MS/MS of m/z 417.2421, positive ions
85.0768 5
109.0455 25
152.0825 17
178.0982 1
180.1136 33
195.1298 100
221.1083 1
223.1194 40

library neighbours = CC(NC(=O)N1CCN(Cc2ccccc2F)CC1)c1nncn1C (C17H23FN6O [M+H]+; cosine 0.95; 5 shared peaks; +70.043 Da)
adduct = [M+H]+
formula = C21H29FN6O2
precursor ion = C21H30FN6O2+
fragments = 223.1194 C10H15N4O2+, 195.1298 C11H16FN2+, 180.1136 C9H14N3O+
smiles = O=C(NCCCn1nc2n(c1=O)CCCC2)N1CCN(Cc2ccccc2F)CC1
instrument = Bruker timsTOF Pro 2
collision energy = 40 eV
ccs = 192.6
